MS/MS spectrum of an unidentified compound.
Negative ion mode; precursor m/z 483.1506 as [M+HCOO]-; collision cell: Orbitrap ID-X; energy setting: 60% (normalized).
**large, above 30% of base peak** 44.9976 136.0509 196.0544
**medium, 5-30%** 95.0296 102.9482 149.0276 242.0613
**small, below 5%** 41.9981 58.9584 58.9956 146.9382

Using [M+HCOO]-, the arithmetic 483.1506 - 44.9982 gives 438.1524 Da for M.
Mass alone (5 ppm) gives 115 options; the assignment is C23H23FN4O2S, error -0.4 ppm, RDBE 14.
Fragment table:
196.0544 C8H10N3OS-, loss of C16H14FNO3
136.0509 C6H6N3O-, loss of C18H18FNO3S
95.0296 C6H4F-, loss of C18H20N4O4S
Suggested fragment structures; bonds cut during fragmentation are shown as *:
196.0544 *Oc1nccnc1N1CCSCC1
95.0296 *c1ccc(F)cc1
Match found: C23H23FN4O2S / CC(NC(=O)c1ccc(Oc2nccnc2N2CCSCC2)cc1)c1ccc(F)cc1
Ontology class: Benzoic acids and derivatives
